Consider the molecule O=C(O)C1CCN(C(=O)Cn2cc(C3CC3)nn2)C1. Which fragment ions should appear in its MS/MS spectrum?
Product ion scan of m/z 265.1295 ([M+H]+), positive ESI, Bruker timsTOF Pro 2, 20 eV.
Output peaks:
Low abundance (below 5%): m/z 67.054 [C5H7+], 127.040 [C6H7O3+], 138.057 [C7H8NO2+], 140.072 [C7H10NO2+]
Less abundant (5-30%): m/z 96.081 [C6H10N+], 98.060 [C5H8NO+], 114.056 [C5H8NO2+], 116.071 [C5H10NO2+], 122.060 [C7H8NO+], 128.071 [C6H10NO2+], 142.050 [C6H8NO3+], 156.066 [C7H10NO3+], 209.092, 237.124
Abundant (above 30% of base peak): m/z 94.066 [C6H8N+], 265.130 [C12H17N4O3+]
